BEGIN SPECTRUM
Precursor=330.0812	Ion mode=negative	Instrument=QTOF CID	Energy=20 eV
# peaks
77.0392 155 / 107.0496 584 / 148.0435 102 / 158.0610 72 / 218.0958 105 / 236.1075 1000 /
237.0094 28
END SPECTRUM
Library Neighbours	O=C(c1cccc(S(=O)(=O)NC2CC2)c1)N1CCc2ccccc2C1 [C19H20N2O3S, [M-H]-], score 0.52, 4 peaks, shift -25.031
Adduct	[M-H]-
Candidate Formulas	C17H17NO4S (+2.0 ppm), C15H20ClFNO2P (-5.9 ppm), C9H14ClN9O3 (-7.1 ppm), C21H9N5 (+8.1 ppm); 69 CHNOPSFCl formulas within 10 ppm
Formula	C17H17NO4S
Fragments	236.1075 C16H14NO-; 107.0496 C7H7O-; 77.0392 C6H5-
Smiles	CN(C(=O)c1cccc(CO)c1)C1CS(=O)(=O)c2ccccc21
